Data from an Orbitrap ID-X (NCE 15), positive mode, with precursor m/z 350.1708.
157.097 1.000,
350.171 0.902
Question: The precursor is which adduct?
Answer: [M+H]+
Question: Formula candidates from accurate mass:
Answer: C17H23N3O5 (-0.7 ppm), C12H26F3N3O3S (-3.4 ppm), C14H24FN3O6 (-4.0 ppm), C16H26F2NO3P (+4.8 ppm); 26 CHNOPSFCl formulas within 5 ppm
Question: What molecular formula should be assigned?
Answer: C17H23N3O5
Question: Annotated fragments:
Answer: 157.097 C7H13N2O2+
Question: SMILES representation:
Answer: COC(=O)c1ccccc1N(C)C(=O)CN1CCCC(O)(C(N)=O)C1
